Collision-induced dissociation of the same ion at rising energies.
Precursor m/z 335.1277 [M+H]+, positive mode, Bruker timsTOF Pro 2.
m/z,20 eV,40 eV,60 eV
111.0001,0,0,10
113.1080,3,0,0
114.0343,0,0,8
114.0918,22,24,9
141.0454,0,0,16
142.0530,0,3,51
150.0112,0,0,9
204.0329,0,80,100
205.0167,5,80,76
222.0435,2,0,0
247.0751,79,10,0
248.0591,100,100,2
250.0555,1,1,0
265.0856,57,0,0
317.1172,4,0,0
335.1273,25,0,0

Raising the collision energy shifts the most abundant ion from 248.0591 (C12H11ClN3O+) to 204.0329 (C10H7ClN3+).
{"fragments": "265.0856 C12H14ClN4O+; 248.0591 C12H11ClN3O+; 247.0751 C12H12ClN4+; 205.0167 C10H6ClN2O+; 204.0329 C10H7ClN3+; 142.0530 C9H6N2+; 141.0454 C9H5N2+; 114.0918 C6H12NO+", "formula": "C16H19ClN4O2", "smiles": "CC(C)C(=O)NCCNC(=O)c1ccn(-c2cccc(Cl)c2)n1"}
